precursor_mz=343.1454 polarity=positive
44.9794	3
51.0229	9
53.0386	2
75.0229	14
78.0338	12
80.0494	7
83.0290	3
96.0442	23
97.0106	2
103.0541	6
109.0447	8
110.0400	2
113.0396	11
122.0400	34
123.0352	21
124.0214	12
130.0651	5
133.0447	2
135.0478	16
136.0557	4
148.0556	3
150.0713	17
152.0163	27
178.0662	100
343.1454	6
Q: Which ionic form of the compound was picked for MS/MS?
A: [M+H]+
Q: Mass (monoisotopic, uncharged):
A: 342.1380
Q: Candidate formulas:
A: C19H19FN2O3 (+0.4 ppm), C12H27N2O5PS (+0.9 ppm), C7H19F5N8S (+2.2 ppm), C14H22F4N2OS (-2.3 ppm); 35 CHNOPSFCl formulas within 5 ppm
Q: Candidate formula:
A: C19H19FN2O3
Q: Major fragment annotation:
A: 178.0662 C10H9FNO+; 150.0713 C9H9FN+; 135.0478 C8H6FN+; 122.0400 C7H5FN+; 96.0442 C5H6NO+; 78.0338 C5H4N+; 75.0229 C6H3+; 51.0229 C4H3+
Q: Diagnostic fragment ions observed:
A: 109.0447 = fluorobenzyl
Q: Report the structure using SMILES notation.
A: Cc1ccccc1OCC(=O)NC1CC(=O)N(c2ccc(F)cc2)C1
Q: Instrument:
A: Orbitrap ID-X, MSn scans merged into one pseudo-MS2
Q: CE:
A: stepped or merged NCE 20/30/40/60
